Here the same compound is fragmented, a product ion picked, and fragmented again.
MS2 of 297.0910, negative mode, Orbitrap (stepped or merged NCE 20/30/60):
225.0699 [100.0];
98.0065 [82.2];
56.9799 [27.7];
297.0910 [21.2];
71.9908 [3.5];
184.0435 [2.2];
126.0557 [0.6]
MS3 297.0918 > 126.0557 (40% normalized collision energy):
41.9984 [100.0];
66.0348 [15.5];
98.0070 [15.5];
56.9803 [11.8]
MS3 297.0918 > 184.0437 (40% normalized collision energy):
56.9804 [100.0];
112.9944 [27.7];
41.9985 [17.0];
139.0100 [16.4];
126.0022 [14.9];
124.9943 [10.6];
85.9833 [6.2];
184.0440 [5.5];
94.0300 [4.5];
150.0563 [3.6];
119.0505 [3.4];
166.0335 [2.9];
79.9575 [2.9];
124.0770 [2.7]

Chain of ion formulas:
C13H17N2O4S- -(C7H9NO2S)-> C6H8NO2-
Adduct	[M-H]-
Formula	C13H18N2O4S
Smiles	Cc1nscc1C(=O)N(CCC(=O)O)CC1CCCO1
